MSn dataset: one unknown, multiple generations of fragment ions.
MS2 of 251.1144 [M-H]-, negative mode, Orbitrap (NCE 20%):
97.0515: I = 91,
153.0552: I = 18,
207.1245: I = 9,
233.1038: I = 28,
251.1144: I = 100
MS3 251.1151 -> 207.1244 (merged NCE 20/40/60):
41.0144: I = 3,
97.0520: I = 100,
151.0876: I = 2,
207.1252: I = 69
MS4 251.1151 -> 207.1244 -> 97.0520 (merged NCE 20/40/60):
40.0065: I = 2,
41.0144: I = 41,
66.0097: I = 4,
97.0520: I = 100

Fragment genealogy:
C11H15N4O3- -(CO2)-> C10H15N4O- -(C7H10O)-> C3H5N4-
What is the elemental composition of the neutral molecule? C11H16N4O3
Q: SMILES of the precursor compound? Cc1nc(NC(=O)C2CCCC(C(=O)O)C2)n[nH]1
